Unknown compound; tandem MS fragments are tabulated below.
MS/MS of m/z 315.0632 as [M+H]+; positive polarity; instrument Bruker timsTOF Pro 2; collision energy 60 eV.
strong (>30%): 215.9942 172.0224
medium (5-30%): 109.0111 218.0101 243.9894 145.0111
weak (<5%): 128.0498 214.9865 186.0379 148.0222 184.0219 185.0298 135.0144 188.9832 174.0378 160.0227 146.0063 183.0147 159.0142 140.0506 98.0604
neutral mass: 314.0548
formula: C16H14N2OS2
rdbe: 11
smiles: s1c(C(=O)N2CCCC2)ccc1-c1nc2ccccc2s1
